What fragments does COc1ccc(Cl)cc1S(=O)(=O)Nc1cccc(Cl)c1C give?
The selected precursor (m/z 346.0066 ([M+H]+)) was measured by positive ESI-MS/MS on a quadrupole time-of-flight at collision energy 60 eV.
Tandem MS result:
75.0232 (5), 77.0386 (25), 79.0541 (5), 89.0380 (3), 93.0577 (8), 104.0500 (11), 105.0575 (16), 106.0654 (100), 111.0004 (12), 113.0150 (8), 125.9864 (3), 128.0264 (18), 140.0263 (31), 141.0341 (41), 156.0211 (4)
Ion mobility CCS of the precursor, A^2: 173.3
